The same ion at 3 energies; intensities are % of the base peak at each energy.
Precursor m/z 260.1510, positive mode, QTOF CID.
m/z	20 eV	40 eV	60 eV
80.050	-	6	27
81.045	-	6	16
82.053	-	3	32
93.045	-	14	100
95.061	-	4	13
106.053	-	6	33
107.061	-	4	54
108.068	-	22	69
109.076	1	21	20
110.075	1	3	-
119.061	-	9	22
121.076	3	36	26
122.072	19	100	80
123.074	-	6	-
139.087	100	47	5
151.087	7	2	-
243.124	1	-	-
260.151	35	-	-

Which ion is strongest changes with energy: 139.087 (C7H11N2O+) at the low end, 93.045 (C5H5N2+) at the high end.
Ion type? [M+H]+
Assign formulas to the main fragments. 139.087 C7H11N2O+, 122.072 C6H8N3+, 121.076 C7H9N2+, 119.061 C7H7N2+, 109.076 C6H9N2+, 108.068 C6H8N2+, 107.061 C6H7N2+, 106.053 C6H6N2+
What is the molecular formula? C13H17N5O
Deduced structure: n1ccc(C)nc1NCC1CCOC1c1ncc[nH]1
